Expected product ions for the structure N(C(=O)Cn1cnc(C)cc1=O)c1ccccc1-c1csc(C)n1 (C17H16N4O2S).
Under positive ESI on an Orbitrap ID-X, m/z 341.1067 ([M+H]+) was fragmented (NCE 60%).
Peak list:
191.0635 9 C10H11N2S+
151.0499 28 C7H7N2O2+
150.0369 8
141.0656 50
123.0550 33 C6H7N2O+
117.0570 4 C8H7N+
111.0550 16 C5H7N2O+
96.0440 2
95.0601 7 C5H7N2+
67.0176 4
55.0176 100
54.0336 2
